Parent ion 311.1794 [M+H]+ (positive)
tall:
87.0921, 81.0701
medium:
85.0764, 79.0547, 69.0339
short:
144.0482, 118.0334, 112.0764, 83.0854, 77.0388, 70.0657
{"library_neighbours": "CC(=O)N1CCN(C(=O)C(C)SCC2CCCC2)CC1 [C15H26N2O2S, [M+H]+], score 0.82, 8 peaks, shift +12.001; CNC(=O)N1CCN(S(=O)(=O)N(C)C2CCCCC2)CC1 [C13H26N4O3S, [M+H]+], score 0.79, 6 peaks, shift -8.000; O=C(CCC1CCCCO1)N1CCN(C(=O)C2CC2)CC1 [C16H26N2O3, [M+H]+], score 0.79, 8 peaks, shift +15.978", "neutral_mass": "310.1715", "formula": "C16H26N2O2S", "smiles": "O=C(CSCC1CCCC1)N1CCN(C(=O)C2CC2)CC1", "instrument": "Bruker timsTOF Pro 2", "collision_energy": "60 eV", "ccs": "180.7"}
